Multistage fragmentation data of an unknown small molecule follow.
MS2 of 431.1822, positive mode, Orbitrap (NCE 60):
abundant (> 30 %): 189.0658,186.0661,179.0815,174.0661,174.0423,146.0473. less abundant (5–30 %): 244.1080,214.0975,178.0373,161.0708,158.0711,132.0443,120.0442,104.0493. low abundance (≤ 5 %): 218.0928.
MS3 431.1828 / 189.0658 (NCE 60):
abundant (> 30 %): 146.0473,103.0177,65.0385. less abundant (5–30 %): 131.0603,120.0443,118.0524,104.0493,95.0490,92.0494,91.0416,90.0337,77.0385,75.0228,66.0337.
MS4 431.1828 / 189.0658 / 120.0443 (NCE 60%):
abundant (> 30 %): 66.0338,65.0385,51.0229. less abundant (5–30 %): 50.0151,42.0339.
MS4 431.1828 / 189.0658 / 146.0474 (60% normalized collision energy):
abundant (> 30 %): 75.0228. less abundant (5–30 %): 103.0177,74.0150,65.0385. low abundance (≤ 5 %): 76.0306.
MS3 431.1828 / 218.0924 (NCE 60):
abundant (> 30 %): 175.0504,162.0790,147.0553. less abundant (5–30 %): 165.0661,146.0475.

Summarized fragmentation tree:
C23H23N6O3+, minus C13H14N4O gives C10H9N2O2+, minus C3H3NO gives C7H6NO+
C23H23N6O3+, minus C13H14N4O gives C10H9N2O2+, minus C2H3O gives C8H6N2O+
C23H23N6O3+, minus C12H11N3O gives C11H12N3O2+
{"adduct": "[M+H]+", "formula": "C23H22N6O3", "smiles": "c1c(C(=O)N2CC(Cn3nc(-c4cccnc4)ccc3=O)C2)ccc2c(OC)n(C)nc12"}
